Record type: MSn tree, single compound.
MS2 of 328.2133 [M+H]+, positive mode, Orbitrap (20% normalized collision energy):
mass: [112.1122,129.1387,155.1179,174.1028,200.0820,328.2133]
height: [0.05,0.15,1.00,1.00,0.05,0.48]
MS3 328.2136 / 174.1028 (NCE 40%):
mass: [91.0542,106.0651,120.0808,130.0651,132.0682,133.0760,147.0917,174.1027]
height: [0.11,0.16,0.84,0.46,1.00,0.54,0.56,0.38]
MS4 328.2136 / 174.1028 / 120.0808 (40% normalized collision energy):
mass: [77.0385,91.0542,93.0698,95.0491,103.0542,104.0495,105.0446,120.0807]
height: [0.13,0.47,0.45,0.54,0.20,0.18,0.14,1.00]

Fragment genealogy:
C18H26N5O+, minus C8H14N2O gives C10H12N3+, minus C2H2N2 gives C8H10N+
1. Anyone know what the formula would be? C18H25N5O
2. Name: 1-(1-ethylpiperidin-4-yl)-3-[1-(2-methylphenyl)-1H-pyrazol-5-yl]urea
3. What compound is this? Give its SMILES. c1(C)ccccc1-n1nccc1NC(=O)NC1CCN(CC)CC1
